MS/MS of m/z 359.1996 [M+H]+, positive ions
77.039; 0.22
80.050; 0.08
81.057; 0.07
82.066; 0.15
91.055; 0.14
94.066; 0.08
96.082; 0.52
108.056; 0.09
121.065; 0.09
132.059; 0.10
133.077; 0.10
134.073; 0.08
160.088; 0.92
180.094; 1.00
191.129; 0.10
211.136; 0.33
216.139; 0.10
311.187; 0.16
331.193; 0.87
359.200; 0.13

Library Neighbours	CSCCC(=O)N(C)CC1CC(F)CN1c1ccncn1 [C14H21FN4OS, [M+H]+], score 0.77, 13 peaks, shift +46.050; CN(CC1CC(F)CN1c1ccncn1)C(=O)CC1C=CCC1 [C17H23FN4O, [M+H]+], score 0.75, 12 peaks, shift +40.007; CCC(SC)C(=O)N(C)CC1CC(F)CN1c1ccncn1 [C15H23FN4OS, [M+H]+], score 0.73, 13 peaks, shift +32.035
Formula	C18H23FN6O
Fragments	331.193 C18H24FN4O+; 211.136 C10H16FN4+; 180.094 C9H11FN3+; 96.082 C6H10N+; 77.039 C6H5+
Neutral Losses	N2 (nitrogen) to 331.193
Smiles	C#CCCC1(CCC(=O)N(C)CC2CC(F)CN2c2ccncn2)N=N1
Instrument	Bruker timsTOF Pro 2
Collision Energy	20/40/60 eV combined
Ccs	184.5
